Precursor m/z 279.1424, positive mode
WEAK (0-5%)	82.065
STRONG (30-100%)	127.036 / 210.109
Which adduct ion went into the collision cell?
[M+H]+
Formula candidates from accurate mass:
C14H16F2N4 (+3.0 ppm), C13H21ClF2N2 (-3.6 ppm), C16H22O2S (+3.9 ppm), C8H18F4N4O2 (-5.3 ppm), C13H20F2O4 (+7.8 ppm); 17 CHNOPSFCl formulas within 10 ppm
What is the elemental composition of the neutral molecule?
C14H16F2N4
Precursor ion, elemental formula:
C14H17F2N4+
Give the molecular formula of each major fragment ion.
210.109 C12H14F2N+, 127.036 C7H5F2+
Calculate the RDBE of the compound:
8
Which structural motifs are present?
tertiary amine, benzene ring, piperidine, aryl fluoride
Proposed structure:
Fc1cccc(F)c1CN1CCCCC1c1nc[nH]n1
MS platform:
Bruker timsTOF Pro 2
Collision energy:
40 eV
Collision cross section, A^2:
156.4
